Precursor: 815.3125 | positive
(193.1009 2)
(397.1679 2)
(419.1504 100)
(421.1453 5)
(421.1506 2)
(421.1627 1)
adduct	[2M+Na]+
formula	C21H24N4O2S
precursor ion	C42H48N8NaO4S2+
groups	amide, benzene ring, pyrazole, thiazole
smiles	CCc1ccc(-c2csc(NC(=O)c3cnn(C4CCOCC4)c3C)n2)cc1
instrument	Bruker timsTOF Pro 2
collision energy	40 eV
ccs	291.9
